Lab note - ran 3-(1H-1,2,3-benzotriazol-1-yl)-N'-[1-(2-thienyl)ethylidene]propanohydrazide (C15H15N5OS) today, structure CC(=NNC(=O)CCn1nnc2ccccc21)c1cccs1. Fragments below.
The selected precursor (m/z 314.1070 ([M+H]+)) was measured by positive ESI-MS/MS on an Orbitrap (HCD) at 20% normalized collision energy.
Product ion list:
124.0215 11 C6H6NS+
167.0274 6 C7H7N2OS+
174.0663 2 C9H8N3O+
195.0587 100 C9H11N2OS+
314.1071 3 C15H16N5OS+
